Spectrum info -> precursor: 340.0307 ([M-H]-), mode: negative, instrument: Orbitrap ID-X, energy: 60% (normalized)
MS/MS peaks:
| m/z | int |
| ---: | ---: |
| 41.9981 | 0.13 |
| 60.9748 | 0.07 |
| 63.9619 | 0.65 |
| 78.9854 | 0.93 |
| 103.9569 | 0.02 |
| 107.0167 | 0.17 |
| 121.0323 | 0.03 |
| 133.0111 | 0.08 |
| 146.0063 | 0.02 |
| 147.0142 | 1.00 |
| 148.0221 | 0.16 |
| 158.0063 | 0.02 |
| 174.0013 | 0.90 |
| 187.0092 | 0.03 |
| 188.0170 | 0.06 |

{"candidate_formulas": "C13H2F3N9 (-1.6 ppm), C16H12N3O2PS (-2.4 ppm), C14H15NO5S2 (-3.5 ppm), C10H11N7O3S2 (+4.4 ppm); 51 CHNOPSFCl formulas within 5 ppm", "formula": "C14H15NO5S2", "diagnostic_ions": "41.9981 = cyanate", "smiles": "CC(C)S(=O)(=O)CC(=O)Nc1ccc2sc(C(=O)O)cc2c1"}
